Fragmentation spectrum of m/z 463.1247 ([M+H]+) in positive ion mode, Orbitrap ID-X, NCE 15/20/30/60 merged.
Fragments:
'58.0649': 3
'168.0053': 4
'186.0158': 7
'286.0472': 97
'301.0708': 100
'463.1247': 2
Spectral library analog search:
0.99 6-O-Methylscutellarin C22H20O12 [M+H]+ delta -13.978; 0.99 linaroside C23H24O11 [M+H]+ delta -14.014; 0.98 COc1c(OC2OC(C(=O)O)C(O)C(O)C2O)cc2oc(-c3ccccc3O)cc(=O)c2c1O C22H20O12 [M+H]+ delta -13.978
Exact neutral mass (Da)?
462.1162
Elemental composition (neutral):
C22H22O11
Which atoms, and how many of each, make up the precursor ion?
C22H23O11+
MS2 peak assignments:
301.0708 C16H13O6+, 286.0472 C15H10O6+
Predicted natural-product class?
Shikimates and Phenylpropanoids; Flavonoids
So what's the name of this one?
Homoplantaginin
Structure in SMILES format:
COc1c(OC2OC(CO)C(O)C(O)C2O)cc2oc(-c3ccc(O)cc3)cc(=O)c2c1O
Name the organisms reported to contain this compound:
Salvia rosmarinus, Scutellaria albida, among others
